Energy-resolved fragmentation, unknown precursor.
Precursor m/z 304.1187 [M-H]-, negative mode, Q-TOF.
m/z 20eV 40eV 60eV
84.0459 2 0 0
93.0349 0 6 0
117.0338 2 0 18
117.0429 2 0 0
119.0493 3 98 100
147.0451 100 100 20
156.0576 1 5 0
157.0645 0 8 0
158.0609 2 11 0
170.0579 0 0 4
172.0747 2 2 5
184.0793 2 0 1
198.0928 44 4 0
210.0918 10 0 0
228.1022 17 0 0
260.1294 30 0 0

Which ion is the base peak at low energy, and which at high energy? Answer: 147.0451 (C9H7O2-) and 119.0493 (C8H7O-), respectively.
Fragments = 260.1294 C15H18NO3-, 228.1022 C14H14NO2-, 210.0918 C14H12NO-, 198.0928 C13H12NO-, 158.0609 C10H8NO-, 147.0451 C9H7O2-, 119.0493 C8H7O-, 117.0338 C8H5O-
Formula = C16H19NO5
Smiles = COCC1COCCN1Cc1c(C(=O)O)oc2ccccc12
